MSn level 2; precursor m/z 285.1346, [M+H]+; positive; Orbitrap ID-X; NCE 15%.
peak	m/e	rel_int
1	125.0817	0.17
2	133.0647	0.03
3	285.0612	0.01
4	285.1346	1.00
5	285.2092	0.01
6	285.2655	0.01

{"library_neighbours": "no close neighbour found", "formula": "C15H16N4O2", "groups": "amide, benzene ring", "smiles": "O=C(Nc1nncn1C1CC1)C1CCOc2ccccc21"}
